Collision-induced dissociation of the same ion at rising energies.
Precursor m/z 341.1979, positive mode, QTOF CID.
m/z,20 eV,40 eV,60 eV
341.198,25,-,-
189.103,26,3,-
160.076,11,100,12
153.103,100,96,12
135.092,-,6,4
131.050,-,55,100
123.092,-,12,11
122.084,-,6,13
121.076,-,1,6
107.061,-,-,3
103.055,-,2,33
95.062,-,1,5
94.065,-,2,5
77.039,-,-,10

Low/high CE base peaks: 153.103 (C8H13N2O+) / 131.050 (C9H7O+).
Adduct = [M+H]+
Fragments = 189.103 C11H13N2O+; 160.076 C10H10NO+; 153.103 C8H13N2O+; 131.050 C9H7O+; 123.092 C7H11N2+; 122.084 C7H10N2+; 103.055 C8H7+; 77.039 C6H5+
Formula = C19H24N4O2
Smiles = Cn1nccc1C1OCCC1CNCc1ccc2c(c1)C(=O)NCC2
